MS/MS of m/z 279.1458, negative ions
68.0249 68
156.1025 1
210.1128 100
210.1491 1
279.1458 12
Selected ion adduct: [M-H]-. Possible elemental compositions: C13H28O2S2 (0.0 ppm), C8H21ClN8O (+1.4 ppm), C13H20N4O3 (-1.7 ppm), C12H24O7 (+3.1 ppm), C13H23ClF2N2 (+4.6 ppm); 6 CHNOPSFCl formulas within 5 ppm. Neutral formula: C13H20N4O3. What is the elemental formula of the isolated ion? C13H19N4O3-. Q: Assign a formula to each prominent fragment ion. 210.1128 C11H16NO3-; 68.0249 C2H2N3-. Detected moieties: carboxylic acid; amide; piperidine. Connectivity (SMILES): O=C(O)CCC1CCCN(C(=O)CCn2cncn2)C1. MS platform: Orbitrap ID-X. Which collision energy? NCE 20.
